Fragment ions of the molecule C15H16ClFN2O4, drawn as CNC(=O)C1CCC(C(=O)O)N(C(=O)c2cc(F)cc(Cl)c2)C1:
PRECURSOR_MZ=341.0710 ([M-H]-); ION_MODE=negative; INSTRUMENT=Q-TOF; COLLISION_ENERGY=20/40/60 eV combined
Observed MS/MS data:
341.0706 , 100 [C15H15ClFN2O4-] / 297.0812 , 97 [C14H15ClFN2O2-] / 167.0819 , 15 [C8H11N2O2-] / 171.9973 , 14 [C7H4ClFNO-] / 128.9907 , 12 [C6H3ClF-] / 112.0759 , 10 [C6H10NO-] / 222.0489 , 8 [C12H10ClFN-] / 240.0592 , 7 [C12H12ClFNO-] / 269.0849 , 6 [C13H15ClFN2O-] / 218.0354 , 5 [C12H9ClNO-] / 110.0599 , 5 [C6H8NO-] / 117.0448 , 4 / 139.0870 , 3 [C7H11N2O-] / 220.0531 , 2 [C12H11ClNO-]
CCS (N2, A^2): 257.5
